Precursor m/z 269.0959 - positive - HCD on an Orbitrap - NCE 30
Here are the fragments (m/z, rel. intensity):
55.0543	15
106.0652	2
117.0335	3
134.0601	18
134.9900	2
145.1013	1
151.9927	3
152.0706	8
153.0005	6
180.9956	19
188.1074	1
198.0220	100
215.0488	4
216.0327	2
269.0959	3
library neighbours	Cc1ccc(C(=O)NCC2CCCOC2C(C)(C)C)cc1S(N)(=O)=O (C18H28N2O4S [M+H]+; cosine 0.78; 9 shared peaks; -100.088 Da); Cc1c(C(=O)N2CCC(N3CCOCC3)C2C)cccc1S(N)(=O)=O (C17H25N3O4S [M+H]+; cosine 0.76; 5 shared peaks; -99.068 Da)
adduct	[M+H]+
neutral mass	268.0882
candidate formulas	C12H13F5O (-0.1 ppm), C12H16N2O3S (+1.7 ppm), C17H13FO2 (-5.0 ppm); 15 CHNOPSFCl formulas within 5 ppm
formula	C12H16N2O3S
fragments	198.0220 C8H8NO3S+; 180.9956 C8H5O3S+; 153.0005 C7H5O2S+; 134.0601 C8H8NO+; 55.0543 C4H7+
smiles	Cc1ccc(S(N)(=O)=O)c(C(=O)NCC2CC2)c1
